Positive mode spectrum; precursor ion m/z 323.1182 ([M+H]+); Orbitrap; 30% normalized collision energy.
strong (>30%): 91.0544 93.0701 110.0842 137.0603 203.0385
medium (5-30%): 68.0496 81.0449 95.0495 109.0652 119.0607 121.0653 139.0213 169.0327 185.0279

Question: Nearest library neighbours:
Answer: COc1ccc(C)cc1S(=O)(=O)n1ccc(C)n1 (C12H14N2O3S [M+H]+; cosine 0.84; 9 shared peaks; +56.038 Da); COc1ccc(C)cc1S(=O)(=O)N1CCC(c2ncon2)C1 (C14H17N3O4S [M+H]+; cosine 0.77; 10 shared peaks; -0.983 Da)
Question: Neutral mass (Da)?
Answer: 322.1100
Question: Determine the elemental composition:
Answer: C14H18N4O3S
Question: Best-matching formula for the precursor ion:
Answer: C14H19N4O3S+
Question: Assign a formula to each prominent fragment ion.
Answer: 185.0279 C8H9O3S+; 139.0213 C7H7OS+; 121.0653 C8H9O+; 109.0652 C7H9O+; 93.0701 C7H9+; 91.0544 C7H7+; 81.0449 C4H5N2+; 68.0496 C4H6N+
Question: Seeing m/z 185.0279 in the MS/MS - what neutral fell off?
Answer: C6H10N4
Question: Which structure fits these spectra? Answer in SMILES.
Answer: COc1ccc(C)cc1S(=O)(=O)N1CCC(n2ccnn2)C1
